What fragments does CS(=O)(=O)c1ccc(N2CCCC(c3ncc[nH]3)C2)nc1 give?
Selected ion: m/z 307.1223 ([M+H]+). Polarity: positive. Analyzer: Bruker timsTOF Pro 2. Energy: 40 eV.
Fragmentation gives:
strong (>30%): 239.086 135.092
medium (5-30%): 225.071 199.055 185.039 160.100 120.069 119.061
Ion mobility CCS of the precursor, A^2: 173.5
